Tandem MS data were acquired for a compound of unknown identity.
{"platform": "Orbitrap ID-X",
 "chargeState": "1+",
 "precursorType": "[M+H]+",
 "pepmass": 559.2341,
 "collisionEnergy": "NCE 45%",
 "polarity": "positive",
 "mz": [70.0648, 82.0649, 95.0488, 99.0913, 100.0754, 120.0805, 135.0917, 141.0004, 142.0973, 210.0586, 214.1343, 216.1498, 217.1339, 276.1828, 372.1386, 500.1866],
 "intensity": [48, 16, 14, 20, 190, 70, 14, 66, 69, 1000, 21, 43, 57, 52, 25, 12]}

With [M+H]+ as the ion type, we get M = 559.2341 - 1.0073 = 558.2268.
Within 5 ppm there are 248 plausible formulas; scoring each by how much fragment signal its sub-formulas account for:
C23H35FN6O7S -0.7 ppm, 100%
C19H31F5N10O2S -0.7 ppm, 100%
C26H34N6O6S +1.4 ppm, 100%
Fragment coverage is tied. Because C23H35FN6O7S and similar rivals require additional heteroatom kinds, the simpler C26H34N6O6S is chosen (+1.4 ppm; RDBE 13).
Reading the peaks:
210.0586 C10H12NO2S+, loss of C16H23N5O4
142.0973 C6H12N3O+, loss of C20H23N3O5S
141.0004 C6H5O2S+, loss of C20H30N6O4
120.0805 C8H10N+, loss of C18H25N5O6S; phenylalanine immonium
100.0754 C5H10NO+, loss of C21H25N5O5S
Structural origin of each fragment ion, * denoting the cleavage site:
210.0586 *C1CCCN1S(=O)(=O)c1ccccc1
142.0973 *C(=O)CCCCN=C(N)N
141.0004 *S(=O)(=O)c1ccccc1
100.0754 *CCCCC(=O)N*
Hence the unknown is NC(N)=NCCCCC(=O)Nc1ccc(CC(NC(=O)C2CCCN2S(=O)(=O)c2ccccc2)C(=O)O)cc1, corresponding to C26H34N6O6S.
